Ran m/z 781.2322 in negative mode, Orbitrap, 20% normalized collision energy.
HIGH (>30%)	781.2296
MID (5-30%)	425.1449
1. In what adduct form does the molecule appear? [M-H]-
2. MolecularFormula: C39H39ClN8O6S
3. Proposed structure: c12cccc(CNC(=O)CCCCCNC(=O)CC3N=C(c4ccc(Cl)cc4)c4c(sc(C)c4C)-n4c(C)nnc43)c1C(=O)N(C1CCC(=O)NC1=O)C2=O
4. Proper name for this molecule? PROTAC BET Degrader-10
